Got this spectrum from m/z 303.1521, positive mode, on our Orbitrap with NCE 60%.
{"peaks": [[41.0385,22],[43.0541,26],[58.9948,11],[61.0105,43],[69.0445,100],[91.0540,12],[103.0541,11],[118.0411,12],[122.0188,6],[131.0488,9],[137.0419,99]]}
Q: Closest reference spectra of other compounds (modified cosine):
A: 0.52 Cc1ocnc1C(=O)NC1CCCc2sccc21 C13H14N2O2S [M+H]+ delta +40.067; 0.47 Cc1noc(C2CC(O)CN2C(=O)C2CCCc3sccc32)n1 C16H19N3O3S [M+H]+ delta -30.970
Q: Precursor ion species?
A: [M+H]+
Q: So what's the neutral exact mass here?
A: 302.1453
Q: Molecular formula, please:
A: C17H22N2OS
Q: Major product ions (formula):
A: 137.0419 C8H9S+; 69.0445 C3H5N2+; 43.0541 C3H7+
Q: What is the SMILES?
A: CCCCCOc1ccccc1C(=CSC)n1ccnc1
Q: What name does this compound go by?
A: Neticonazole
